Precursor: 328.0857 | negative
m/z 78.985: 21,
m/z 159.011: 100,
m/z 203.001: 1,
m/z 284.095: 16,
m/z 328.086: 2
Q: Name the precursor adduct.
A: [M-H]-
Q: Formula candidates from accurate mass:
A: C8H17F5N3O3P (+0.6 ppm), C8H18ClFN7O2P (-0.7 ppm), C14H19NO6S (-1.0 ppm), C12H17Cl2N7 (+2.2 ppm), C10H13ClFN9O (+4.3 ppm); 27 CHNOPSFCl formulas within 5 ppm
Q: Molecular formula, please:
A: C14H19NO6S
Q: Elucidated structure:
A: Cc1oc(C(=O)N2CCCCC2CC(=O)O)cc1S(C)(=O)=O
Q: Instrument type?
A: Orbitrap ID-X
Q: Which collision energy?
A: NCE 30
